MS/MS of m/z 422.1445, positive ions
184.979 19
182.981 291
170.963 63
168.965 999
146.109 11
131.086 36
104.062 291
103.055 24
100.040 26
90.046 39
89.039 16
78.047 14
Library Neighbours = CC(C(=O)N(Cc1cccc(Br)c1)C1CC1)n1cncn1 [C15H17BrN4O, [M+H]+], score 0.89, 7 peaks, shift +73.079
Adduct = [M+H]+
Formula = C20H28BrN3O2
Fragments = 182.981 C8H8Br+
Smiles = CC(C)C(C)(NC(=O)CCc1nc(C(C)(C)C)no1)c1ccc(Br)cc1
Instrument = Bruker timsTOF Pro 2
Collision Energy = 60 eV
Ccs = 195.2
